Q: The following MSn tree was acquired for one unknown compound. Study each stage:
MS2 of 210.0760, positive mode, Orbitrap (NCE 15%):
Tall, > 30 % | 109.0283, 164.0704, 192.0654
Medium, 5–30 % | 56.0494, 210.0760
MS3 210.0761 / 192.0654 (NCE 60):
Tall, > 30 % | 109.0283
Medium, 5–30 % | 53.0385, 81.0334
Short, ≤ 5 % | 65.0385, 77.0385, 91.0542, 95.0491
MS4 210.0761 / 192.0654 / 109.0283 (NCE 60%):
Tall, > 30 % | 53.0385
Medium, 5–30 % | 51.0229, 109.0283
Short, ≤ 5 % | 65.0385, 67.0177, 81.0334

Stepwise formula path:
C10H12NO4+, minus H2O gives C10H10NO3+, minus C4H5NO gives C6H5O2+
The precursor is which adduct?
[M+H]+
Deduce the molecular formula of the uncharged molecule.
C10H11NO4
Canonical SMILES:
Cc1ccoc1C(=O)NC1(C(=O)O)CC1
